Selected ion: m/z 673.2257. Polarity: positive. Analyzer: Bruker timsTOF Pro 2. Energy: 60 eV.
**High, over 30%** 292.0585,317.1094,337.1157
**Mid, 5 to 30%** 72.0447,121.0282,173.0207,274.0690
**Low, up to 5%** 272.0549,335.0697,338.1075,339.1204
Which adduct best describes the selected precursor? [2M+H]+. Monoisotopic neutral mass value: 336.1086. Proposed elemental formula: C17H15F3N2O2. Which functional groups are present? amide; benzene ring; trifluoromethyl. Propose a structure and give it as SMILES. CN(C)C(=O)c1ccc(NC(=O)c2ccc(C(F)(F)F)cc2)cc1.
